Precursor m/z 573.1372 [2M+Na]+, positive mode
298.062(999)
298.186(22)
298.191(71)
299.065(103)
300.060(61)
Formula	C13H13N3O2S
Fragments	298.062 C13H13N3NaO2S+
Instrument	Bruker timsTOF Pro 2
Collision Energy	20 eV
Ccs	237.0
